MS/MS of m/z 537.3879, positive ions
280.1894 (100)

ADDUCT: [2M+Na]+
FORMULA: C14H27NO3
PRECURSOR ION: C28H54N2NaO6+
FRAGMENTS: 280.1894 C14H27NNaO3+
INSTRUMENT: Bruker timsTOF Pro 2
COLLISION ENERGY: 40 eV
CCS: 229.6
